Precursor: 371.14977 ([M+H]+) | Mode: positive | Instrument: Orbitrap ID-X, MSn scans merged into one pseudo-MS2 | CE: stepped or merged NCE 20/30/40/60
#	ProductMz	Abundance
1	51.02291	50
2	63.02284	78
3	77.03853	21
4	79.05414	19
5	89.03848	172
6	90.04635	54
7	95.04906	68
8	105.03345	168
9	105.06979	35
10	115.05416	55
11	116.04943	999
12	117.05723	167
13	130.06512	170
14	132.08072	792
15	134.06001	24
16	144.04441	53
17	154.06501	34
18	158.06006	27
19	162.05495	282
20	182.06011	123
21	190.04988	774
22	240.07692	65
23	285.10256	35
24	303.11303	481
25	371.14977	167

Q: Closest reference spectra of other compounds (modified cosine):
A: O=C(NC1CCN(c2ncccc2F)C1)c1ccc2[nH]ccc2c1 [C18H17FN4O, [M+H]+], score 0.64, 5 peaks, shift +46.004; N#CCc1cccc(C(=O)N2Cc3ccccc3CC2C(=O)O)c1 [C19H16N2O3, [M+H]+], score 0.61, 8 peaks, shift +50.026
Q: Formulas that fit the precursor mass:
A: C22H18N4O2 (-1.3 ppm), C15H23F4N2O2P (-2.3 ppm), C16H23ClF4N2O (-2.7 ppm), C19H24F2O3S (+2.9 ppm), C17H26F4S2 (+3.5 ppm); 44 CHNOPSFCl formulas within 5 ppm
Q: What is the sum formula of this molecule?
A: C22H18N4O2
Q: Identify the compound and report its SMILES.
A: O=C(c1coc(-c2ccccc2)n1)N1CC(n2cccn2)Cc2ccccc21
